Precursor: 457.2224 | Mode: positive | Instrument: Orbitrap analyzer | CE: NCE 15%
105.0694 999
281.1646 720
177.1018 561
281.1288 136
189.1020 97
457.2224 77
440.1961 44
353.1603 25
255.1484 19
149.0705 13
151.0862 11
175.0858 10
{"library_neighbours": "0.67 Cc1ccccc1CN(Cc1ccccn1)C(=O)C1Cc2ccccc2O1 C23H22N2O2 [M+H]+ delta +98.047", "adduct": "[M+H]+", "formula": "C27H28N4O3", "fragments": "440.1961 C27H26N3O3+; 281.1288 C17H17N2O2+; 189.1020 C11H13N2O+; 177.1018 C10H13N2O+; 105.0694 C8H9+", "neutral_losses": "H3N (ammonia) to 440.1961", "smiles": "Cc1ccc(CNC(=O)c2cccc(CNC(=O)Nc3ccc4c(c3)CCC(=O)N4C)c2)cc1"}
